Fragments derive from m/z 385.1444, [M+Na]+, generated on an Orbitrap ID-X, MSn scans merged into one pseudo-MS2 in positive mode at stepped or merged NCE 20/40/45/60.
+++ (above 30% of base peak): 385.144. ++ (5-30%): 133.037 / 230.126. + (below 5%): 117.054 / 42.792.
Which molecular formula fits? C18H20F2N4O2. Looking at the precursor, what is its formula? C18H20F2N4NaO2+. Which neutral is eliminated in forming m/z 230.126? C7H3F2NO. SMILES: Cc1cnc(OCC2CCCN(C(=O)Nc3c(F)cccc3F)C2)nc1.
